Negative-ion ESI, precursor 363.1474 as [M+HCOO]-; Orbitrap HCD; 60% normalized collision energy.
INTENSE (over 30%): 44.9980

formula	C16H19FN4O2
smiles	Cc1cc(F)ccc1C(O)Cn1cc(CN2CCCC2=O)nn1
